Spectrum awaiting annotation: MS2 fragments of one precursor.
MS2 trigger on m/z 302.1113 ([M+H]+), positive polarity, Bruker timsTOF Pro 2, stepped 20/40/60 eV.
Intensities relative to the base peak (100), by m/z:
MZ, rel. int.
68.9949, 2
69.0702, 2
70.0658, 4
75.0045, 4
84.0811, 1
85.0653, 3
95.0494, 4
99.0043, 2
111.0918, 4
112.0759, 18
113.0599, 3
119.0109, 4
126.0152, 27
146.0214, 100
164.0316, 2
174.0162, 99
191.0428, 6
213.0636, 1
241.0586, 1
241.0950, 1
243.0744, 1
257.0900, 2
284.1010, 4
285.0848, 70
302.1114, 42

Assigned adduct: [M+H]+. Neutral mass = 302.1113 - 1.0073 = 301.1040 Da.
Exam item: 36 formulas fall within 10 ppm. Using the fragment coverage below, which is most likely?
C8H20N3O7P +0.5 ppm, 87%
C13H14F3N3O2 +0.7 ppm, 98%
C11H11N9O2 +1.5 ppm, 88%
C10H15N5O6 +5.9 ppm, 67%
Since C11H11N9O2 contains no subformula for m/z 68.9949, and C13H14F3N3O2 yields CF3+, the latter is preferred.
Most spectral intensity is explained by C13H14F3N3O2; it sits at +0.7 ppm with RDBE 7.
Observed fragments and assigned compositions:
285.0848 C13H12F3N2O2+, loss of ammonia (H3N)
191.0428 C7H6F3N2O+, loss of C6H9NO
174.0162 C7H3F3NO+, loss of C6H12N2O
146.0214 C6H3F3N+, loss of C7H12N2O2
126.0152 C6H2F2N+, loss of C7H13FN2O2
112.0759 C6H10NO+, loss of C7H5F3N2O
70.0658 C4H8N+, loss of C9H7F3N2O2
Candidate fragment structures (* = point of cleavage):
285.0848 *C(=O)CCC(NC(=O)c1cncc(C(F)(F)F)c1)C(*)C
191.0428 *NC(=O)c1cncc(C(F)(F)F)c1
174.0162 *C(=O)c1cncc(C(F)(F)F)c1
146.0214 *c1cncc(C(F)(F)F)c1
Candidate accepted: CC1NC(=O)CCC1NC(=O)c1cncc(C(F)(F)F)c1, C13H14F3N3O2.
